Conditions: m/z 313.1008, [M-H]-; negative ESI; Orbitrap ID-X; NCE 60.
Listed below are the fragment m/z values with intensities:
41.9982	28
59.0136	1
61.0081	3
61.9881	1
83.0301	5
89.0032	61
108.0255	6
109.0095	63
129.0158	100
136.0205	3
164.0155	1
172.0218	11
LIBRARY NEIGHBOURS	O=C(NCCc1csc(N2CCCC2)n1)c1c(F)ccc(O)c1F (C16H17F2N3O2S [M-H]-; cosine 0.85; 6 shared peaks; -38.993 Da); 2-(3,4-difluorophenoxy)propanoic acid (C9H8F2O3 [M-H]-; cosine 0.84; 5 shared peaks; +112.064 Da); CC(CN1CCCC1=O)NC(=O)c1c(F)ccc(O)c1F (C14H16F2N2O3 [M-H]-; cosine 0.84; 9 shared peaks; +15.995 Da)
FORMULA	C14H16F2N2O4
FRAGMENTS	129.0158 C6H3F2O-, 109.0095 C6H2FO-, 89.0032 C6HO-
SMILES	O=C(NCCC(=O)N1CCOCC1)c1c(F)ccc(O)c1F
